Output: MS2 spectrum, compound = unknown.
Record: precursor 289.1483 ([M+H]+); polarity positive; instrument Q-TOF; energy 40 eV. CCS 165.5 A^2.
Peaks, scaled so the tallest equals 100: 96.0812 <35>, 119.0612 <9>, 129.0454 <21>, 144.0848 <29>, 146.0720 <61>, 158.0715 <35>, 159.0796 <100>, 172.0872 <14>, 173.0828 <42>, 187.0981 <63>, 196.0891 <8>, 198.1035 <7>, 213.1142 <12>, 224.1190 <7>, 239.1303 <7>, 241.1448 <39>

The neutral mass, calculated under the [M+H]+ assumption, is 289.1483 - 1.0073 = 288.1410 Da.
10 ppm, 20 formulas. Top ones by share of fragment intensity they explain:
C15H20N4S +0.5 ppm, 100%
C14H25ClN2S -5.8 ppm, 96%
C17H21ClN2 +5.9 ppm, 94%
C15H17FN4O +8.3 ppm, 94%
best_formula=C15H20N4S ppm_error=+0.5 rdbe=8
Assigned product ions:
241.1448 C14H17N4+, loss of methanethiol (CH4S)
187.0981 C10H11N4+, loss of C5H10S
173.0828 C9H9N4+, loss of C6H12S
159.0796 C9H9N3+, loss of C6H12NS
158.0715 C9H8N3+, loss of C6H13NS
146.0720 C8H8N3+, loss of C7H13NS
144.0848 C7H14NS+, loss of C8H7N3
129.0454 C8H5N2+, loss of C7H16N2S
96.0812 C6H10N+, loss of C9H11N3S
Fragment-to-structure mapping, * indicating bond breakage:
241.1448 *CC1CCCN1Cc1nc(N)c2ccccc2n1
187.0981 *CN(*)Cc1nc(N)c2ccccc2n1
173.0828 *N(*)Cc1nc(N)c2ccccc2n1
159.0796 *Cc1nc(N)c2ccccc2n1
The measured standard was 2-({2-[(methylsulfanyl)methyl]pyrrolidin-1-yl}methyl)quinazolin-4-amine (C15H20N4S), SMILES CSCC1CCCN1Cc1nc(N)c2ccccc2n1.
